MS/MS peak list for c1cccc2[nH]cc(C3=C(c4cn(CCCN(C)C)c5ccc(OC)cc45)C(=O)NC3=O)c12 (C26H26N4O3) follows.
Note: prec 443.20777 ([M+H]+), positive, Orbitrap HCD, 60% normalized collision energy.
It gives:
high [over 30%]	58.06508	86.09632	130.06513	182.06024
mid [5 to 30%]	136.07567	154.06511	160.07573	249.06631
